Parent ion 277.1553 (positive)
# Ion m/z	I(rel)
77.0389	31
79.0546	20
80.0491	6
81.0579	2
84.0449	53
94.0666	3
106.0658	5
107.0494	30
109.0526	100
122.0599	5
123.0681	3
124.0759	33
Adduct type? [M+H]+. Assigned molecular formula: C15H20N2O3. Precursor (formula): C15H21N2O3+. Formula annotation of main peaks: 124.0759 C7H10NO+, 107.0494 C7H7O+, 84.0449 C4H6NO+, 79.0546 C6H7+, 77.0389 C6H5+. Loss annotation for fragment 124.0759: C8H11NO2. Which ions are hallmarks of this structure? 77.0389 = phenyl. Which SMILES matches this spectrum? O=C(Nc1ccc(OC(C)C)c(C)c1)C1CCC(=O)N1. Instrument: Bruker timsTOF Pro 2. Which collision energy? 60 eV. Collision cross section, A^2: 175.1.
